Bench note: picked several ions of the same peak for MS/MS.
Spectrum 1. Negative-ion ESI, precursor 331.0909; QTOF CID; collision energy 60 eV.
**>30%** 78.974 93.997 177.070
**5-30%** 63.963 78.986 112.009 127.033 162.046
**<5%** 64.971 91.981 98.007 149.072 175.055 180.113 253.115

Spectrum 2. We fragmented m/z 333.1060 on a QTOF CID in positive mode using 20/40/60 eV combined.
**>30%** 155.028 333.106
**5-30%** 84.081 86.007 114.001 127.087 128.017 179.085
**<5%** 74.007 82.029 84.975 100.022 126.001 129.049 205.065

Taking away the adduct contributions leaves 332.0982 from 331.0909 as [M-H]-; 332.0987 from 333.1060 as [M+H]+.
1. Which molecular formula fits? C12H20N4O3S2
2. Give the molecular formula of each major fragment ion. from the [M+H]+ precursor, 179.085 C6H15N2O2S+; 155.028 C6H7N2OS+; 127.087 C6H11N2O+; 114.001 C4H4NOS+; 84.081 C5H10N+
3. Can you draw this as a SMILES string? CNc1snc(C)c1C(=O)N1CCCC(NS(C)(=O)=O)C1
